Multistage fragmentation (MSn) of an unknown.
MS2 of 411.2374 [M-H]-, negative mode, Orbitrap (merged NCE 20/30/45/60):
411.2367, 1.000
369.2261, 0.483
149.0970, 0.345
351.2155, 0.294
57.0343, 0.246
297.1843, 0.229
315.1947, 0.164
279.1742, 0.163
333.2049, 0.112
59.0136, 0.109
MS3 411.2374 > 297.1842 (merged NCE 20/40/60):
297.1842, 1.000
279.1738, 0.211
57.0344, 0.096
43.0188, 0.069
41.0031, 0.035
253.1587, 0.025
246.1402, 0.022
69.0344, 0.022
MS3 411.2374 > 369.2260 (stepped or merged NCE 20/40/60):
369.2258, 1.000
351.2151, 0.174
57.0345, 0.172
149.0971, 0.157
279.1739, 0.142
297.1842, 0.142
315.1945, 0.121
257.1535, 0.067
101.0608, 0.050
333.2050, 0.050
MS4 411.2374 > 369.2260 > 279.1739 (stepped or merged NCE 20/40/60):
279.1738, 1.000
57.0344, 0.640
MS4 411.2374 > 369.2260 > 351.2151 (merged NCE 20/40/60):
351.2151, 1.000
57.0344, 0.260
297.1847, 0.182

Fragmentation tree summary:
C22H35O7- -(C2H10O5)-> C20H25O2-
C22H35O7- -(C2H2O)-> C20H33O6- -(H2O)-> C20H31O5-
Molecular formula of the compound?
C22H36O7
Predicted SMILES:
CC(=O)OC1C2CCC3C(C)(O)C4CC(O)C(C)(C)C4(O)C(O)CC13CC2(C)O
Name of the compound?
Grayanotoxin i
What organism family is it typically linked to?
Ericaceae
